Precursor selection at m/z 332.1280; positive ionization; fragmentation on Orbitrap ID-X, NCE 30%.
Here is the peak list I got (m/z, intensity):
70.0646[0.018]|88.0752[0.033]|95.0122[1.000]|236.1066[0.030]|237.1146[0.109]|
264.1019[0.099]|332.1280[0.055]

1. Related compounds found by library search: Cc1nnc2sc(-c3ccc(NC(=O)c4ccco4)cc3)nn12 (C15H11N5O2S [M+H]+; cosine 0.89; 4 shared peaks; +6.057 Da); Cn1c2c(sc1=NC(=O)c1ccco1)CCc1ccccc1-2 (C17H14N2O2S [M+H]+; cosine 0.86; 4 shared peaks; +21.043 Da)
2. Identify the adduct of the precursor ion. [M+H-H2O]+
3. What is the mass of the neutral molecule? 349.1314
4. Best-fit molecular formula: C21H19NO4
5. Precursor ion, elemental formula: C21H18NO3+
6. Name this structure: N-{3-[1-methyl-2-(4-methylphenyl)-2-oxoethoxy]phenyl}-2-furamide
7. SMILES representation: Cc1ccc(C(=O)C(C)Oc2cccc(NC(=O)c3ccco3)c2)cc1
